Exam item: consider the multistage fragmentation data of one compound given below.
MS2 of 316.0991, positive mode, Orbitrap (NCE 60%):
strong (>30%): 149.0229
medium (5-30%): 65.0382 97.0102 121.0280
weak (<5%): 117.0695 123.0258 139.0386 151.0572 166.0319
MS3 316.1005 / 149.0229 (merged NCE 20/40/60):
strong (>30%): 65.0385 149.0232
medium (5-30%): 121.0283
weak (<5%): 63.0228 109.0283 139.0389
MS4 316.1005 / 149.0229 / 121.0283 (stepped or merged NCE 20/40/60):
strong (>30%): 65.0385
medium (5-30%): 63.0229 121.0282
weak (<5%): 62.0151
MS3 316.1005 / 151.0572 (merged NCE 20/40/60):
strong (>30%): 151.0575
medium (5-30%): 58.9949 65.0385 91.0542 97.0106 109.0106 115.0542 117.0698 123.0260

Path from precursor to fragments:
C17H18NO3S+, minus C9H13NS gives C8H5O3+, minus CO gives C7H5O2+
C17H18NO3S+, minus C8H7NO3 gives C9H11S+
Adduct	[M+H]+
Formula	C17H17NO3S
Smiles	O=C(c1ccc2c(c1)OCO2)N1CCC(c2cccs2)CC1
